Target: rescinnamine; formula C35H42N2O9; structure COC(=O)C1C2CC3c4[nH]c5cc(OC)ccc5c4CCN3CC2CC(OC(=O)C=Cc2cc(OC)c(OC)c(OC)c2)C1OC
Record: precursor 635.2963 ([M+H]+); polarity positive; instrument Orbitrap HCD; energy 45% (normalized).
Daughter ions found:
<m_z>174.092 190.063 191.034 192.102 193.086 206.058 221.081 236.128</m_z>
<intensity>0.396 0.216 0.047 0.047 0.168 0.091 1.000 0.053</intensity>
